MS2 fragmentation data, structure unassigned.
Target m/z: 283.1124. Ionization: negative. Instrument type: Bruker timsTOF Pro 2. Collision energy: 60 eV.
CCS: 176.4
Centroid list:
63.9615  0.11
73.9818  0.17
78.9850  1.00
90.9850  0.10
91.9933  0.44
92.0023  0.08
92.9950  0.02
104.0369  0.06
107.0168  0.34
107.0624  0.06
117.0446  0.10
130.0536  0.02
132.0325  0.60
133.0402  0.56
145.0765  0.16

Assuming [M-H]-, subtracting the adduct gives 283.1124 + 1.0073 = 284.1197 Da for the neutral.
Mass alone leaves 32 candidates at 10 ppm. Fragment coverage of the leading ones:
C13H20N2O3S +0.7 ppm, 99%
C7H21N6O2PS +4.4 ppm, 97%
C9H19F2N4O2P -6.0 ppm, 75%
C13H17FN2O4 +8.6 ppm, 93%
The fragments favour C13H20N2O3S (+0.7 ppm; RDBE 5).
Product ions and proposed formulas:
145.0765 C9H9N2-, loss of C4H10O3S
133.0402 C7H5N2O-, loss of C6H14O2S
132.0325 C7H4N2O-, loss of C6H15O2S
107.0168 C3H7O2S-, loss of C10H12N2O
91.9933 C2H4O2S-, loss of C11H15N2O
78.9850 CH3O2S-, loss of C12H16N2O
73.9818 C2H2OS-, loss of C11H17N2O2
Structural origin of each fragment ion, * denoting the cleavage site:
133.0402 *Nc1ccccc1NC(*)=O
132.0325 *Nc1ccccc1NC(*)=O
107.0168 *C(C)S(C)(=O)=O
78.9850 *S(C)(=O)=O
Assigned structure CCCNc1ccccc1NC(=O)C(C)S(C)(=O)=O; molecular formula C13H20N2O3S.
Isomeric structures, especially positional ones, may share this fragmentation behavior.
